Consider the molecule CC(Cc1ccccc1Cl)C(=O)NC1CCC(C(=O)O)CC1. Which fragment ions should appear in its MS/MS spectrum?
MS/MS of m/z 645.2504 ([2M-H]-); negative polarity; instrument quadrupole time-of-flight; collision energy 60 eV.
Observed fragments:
**over 30%** 322.122
**5 to 30%** 125.060
**up to 5%** 179.026 196.054 304.110
CCS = 257.9
